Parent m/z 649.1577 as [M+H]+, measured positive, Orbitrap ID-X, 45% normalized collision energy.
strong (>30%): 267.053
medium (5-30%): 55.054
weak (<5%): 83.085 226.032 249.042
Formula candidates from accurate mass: C25H32F4O13S (+0.7 ppm), C29H34Cl2N6O3S2 (-1.0 ppm), C24H30F2N6O9S2 (+3.2 ppm); 621 CHNOPSFCl formulas within 5 ppm. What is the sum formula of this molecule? C29H34Cl2N6O3S2. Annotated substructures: carboxylic acid, amide, tertiary amine, pyridine, piperidine, piperazine, thiophene. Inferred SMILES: O=C(Nc1nc(-c2cc(Cl)cs2)c(N2CCN(C3CCCCC3)CC2)s1)c1cnc(N2CCC(C(=O)O)CC2)c(Cl)c1. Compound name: Avatrombopag.
